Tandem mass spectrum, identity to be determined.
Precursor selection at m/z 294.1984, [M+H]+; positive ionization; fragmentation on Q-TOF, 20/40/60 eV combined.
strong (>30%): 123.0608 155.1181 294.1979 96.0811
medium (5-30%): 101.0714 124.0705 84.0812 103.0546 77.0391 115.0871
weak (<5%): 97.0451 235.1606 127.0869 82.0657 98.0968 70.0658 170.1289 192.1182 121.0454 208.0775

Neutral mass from [M+H]+: 294.1984 - 1.0073 = 293.1911 Da.
At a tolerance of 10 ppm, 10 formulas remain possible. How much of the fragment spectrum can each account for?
C13H25F2N3O2 -1.2 ppm, 65%
C16H24FN3O +2.7 ppm, 95%
C9H21F2N9 +7.9 ppm, 54%
C11H27N5O2S +8.8 ppm, 61%
C13H28FN3OS -8.8 ppm, 60%
Fragment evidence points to C16H24FN3O; deviation +2.7 ppm, 6 rings plus double bonds.
My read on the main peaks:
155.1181 C8H15N2O+, loss of C8H10FN
124.0705 C8H9F+, loss of C8H16N3O
123.0608 C8H8F+, loss of C8H17N3O
103.0546 C8H7+, loss of C8H18FN3O
101.0714 C4H9N2O+, loss of C12H16FN
96.0811 C6H10N+, loss of C10H15FN2O
84.0812 C5H10N+, loss of C11H15FN2O; tetrahydropyridinium (piperidine type)
Note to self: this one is CNC(=O)CN1CCC(NCc2ccc(F)c(C)c2)CC1, C16H24FN3O.
